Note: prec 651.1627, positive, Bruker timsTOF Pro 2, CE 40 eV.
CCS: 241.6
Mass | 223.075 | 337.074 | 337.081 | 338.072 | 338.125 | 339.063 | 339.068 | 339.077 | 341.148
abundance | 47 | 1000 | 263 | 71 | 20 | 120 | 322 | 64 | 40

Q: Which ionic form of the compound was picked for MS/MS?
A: [2M+Na]+
Q: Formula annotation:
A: C14H19ClN2O2S
Q: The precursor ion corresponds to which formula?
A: C28H38Cl2N4NaO4S2+
